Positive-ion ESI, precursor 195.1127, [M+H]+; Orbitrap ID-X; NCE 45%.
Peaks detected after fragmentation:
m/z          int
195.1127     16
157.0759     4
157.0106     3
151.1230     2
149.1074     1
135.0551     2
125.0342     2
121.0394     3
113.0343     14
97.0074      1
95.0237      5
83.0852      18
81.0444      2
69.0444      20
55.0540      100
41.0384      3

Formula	C10H14N2O2
Smiles	O=C(O)c1cn[nH]c1C1CCCCC1
